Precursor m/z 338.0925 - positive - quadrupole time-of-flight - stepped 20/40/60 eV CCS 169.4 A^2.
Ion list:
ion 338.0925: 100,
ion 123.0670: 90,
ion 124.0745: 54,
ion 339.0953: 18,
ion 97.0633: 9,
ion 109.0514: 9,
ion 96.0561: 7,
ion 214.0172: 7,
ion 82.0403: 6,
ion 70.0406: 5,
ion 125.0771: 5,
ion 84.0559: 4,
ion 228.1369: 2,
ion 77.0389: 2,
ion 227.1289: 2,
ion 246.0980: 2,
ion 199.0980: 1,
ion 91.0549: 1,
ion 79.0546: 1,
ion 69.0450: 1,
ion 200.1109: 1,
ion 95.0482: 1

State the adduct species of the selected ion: [M+H]+. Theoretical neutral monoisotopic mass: 337.0845. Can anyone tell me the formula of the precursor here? C13H16N5O4S+. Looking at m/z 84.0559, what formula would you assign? C3H6N3+. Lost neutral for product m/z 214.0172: C5H8N4. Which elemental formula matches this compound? C13H15N5O4S. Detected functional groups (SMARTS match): aniline nitrogen, nitro, sulfonamide, benzene ring. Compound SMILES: Cc1cc([N+](=O)[O-])c(S(=O)(=O)N2CCCn3ncnc32)cc1C. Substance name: 4-(4,5-dimethyl-2-nitrobenzenesulfonyl)-4H,5H,6H,7H-[1,2,4]triazolo[1,5-a]pyrimidine.
